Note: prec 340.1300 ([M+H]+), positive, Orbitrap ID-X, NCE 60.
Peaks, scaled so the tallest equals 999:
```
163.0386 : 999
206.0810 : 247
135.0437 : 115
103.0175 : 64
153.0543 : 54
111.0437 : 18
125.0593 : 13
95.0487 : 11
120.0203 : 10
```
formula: C18H17N3O4
smiles: COC(=O)c1ccc(C(=O)NCCn2cc(-c3ccco3)cn2)cc1
